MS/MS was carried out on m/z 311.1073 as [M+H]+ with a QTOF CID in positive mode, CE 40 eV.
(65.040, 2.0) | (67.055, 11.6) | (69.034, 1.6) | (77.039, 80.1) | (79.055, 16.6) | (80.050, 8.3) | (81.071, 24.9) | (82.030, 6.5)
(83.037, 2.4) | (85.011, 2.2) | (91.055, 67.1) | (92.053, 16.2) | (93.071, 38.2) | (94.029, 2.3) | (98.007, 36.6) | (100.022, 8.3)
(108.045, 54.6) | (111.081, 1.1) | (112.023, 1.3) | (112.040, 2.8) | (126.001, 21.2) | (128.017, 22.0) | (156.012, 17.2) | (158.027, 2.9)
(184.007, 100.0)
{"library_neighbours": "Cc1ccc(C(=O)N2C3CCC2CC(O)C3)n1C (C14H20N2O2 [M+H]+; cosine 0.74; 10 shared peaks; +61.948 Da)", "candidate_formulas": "C11H17ClF2N4O2 (-2.5 ppm), C12H15FN6OS (-3.8 ppm), C14H18N2O4S (+4.2 ppm); 57 CHNOPSFCl formulas within 10 ppm", "formula": "C14H18N2O4S", "groups": "amide; sulfone; pyridine", "smiles": "CS(=O)(=O)c1cccnc1C(=O)NC1CC2(CCOC2)C1"}
